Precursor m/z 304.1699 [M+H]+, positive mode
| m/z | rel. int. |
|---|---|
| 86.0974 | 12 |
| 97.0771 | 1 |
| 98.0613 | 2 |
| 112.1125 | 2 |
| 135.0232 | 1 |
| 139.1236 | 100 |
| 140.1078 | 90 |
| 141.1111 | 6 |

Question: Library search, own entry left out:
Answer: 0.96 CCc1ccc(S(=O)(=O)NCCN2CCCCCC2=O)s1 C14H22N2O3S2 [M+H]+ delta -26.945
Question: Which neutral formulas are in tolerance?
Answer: C13H23ClFN5 (+0.1 ppm), C13H25N3O3S (+3.2 ppm), C11H22FN7S (-5.0 ppm), C10H23F2N3O5 (+6.7 ppm); 19 CHNOPSFCl formulas within 10 ppm
Question: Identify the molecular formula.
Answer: C13H25N3O3S
Question: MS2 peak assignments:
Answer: 140.1078 C8H14NO+; 139.1236 C8H15N2+; 86.0974 C5H12N+
Question: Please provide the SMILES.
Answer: O=S(=O)(NCCN1CCCCCC1=O)N1CCCCC1
Question: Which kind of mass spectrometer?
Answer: Bruker timsTOF Pro 2
Question: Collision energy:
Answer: 40 eV
Question: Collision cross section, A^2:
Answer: 164.8
